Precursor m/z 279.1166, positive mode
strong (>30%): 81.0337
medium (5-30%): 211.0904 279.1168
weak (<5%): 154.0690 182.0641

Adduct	[M+H]+
Formula	C14H18N2O2S
Fragments	211.0904 C10H15N2OS+; 154.0690 C8H12NS+; 81.0337 C5H5O+
Smiles	o1cccc1CNC(=O)Cc1nc(CC(C)C)cs1
Name	N-[(furan-2-yl)methyl]-2-[4-(2-methylpropyl)-1,3-thiazol-2-yl]acetamide
Instrument	Bruker timsTOF Pro 2
Collision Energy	20 eV
Ccs	168.8
